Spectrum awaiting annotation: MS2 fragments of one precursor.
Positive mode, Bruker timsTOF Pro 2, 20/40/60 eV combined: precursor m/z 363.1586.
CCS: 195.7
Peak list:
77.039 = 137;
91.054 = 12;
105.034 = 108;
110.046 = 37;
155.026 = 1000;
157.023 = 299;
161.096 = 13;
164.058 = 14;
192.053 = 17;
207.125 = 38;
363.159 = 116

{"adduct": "[M+H]+", "formula": "C18H23ClN4O2", "smiles": "CCOc1ccnc(N2CCN(Cc3ccc(OC)c(Cl)c3)CC2)n1"}
